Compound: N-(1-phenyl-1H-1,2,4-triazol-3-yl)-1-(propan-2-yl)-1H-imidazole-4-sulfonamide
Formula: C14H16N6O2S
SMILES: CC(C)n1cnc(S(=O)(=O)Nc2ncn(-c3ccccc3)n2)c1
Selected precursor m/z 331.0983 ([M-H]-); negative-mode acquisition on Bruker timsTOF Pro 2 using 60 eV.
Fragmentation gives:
mass: 109.077 173.039 144.057 63.962
rel_int: 999 54 53 41
annotation: [C6H9N2-] [C6H9N2O2S-] [C8H6N3-] [O2S-]
CCS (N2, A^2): 182.3
